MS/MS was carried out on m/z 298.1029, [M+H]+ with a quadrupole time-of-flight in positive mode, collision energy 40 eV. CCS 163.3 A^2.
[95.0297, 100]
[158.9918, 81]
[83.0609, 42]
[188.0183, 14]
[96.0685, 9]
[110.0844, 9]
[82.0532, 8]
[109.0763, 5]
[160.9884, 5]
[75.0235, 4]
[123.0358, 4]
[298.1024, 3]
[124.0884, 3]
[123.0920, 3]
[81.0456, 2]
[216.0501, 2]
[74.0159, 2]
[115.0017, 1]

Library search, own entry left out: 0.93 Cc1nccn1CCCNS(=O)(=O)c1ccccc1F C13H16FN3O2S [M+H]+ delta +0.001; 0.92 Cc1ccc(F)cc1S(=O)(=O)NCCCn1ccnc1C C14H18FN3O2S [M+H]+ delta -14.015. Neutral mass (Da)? 297.0947. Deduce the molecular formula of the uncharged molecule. C13H16FN3O2S. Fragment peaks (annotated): 188.0183 C7H7FNO2S+, 158.9918 C6H4FO2S+, 110.0844 C6H10N2+, 109.0763 C6H9N2+, 96.0685 C5H8N2+, 95.0297 C6H4F+, 83.0609 C4H7N2+, 82.0532 C4H6N2+. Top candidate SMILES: Cc1nccn1CCCNS(=O)(=O)c1cccc(F)c1.
